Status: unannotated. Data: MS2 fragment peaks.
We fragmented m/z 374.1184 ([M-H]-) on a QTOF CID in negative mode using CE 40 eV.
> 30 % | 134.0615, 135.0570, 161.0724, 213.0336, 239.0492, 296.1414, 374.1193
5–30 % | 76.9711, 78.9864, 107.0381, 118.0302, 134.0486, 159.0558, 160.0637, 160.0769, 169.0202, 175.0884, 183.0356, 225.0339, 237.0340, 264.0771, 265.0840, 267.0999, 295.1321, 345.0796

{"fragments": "213.0336 C8H9N2O3S-, 135.0570 C7H7N2O-, 134.0615 C8H8NO-", "formula": "C18H21N3O4S", "rdbe": "10", "groups": "amide; phenol; aniline nitrogen; sulfonamide; benzene ring; piperazine", "smiles": "N(c1cccc(C(=O)N2CCN(c3ccccc3O)CC2)c1)S(C)(=O)=O", "name": "N-{3-[4-(2-hydroxyphenyl)piperazine-1-carbonyl]phenyl}methanesulfonamide"}
